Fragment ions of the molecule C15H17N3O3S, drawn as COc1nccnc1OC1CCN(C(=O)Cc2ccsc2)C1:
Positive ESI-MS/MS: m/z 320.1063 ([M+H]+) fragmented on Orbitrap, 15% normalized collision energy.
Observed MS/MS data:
LARGE [>30%]: 70.065 [C4H8N+] / 194.063 [C10H12NOS+] / 320.106 [C15H18N3O3S+] | MEDIUM [5-30%]: 127.050 [C5H7N2O2+] | SMALL [<5%]: 193.077 / 221.072
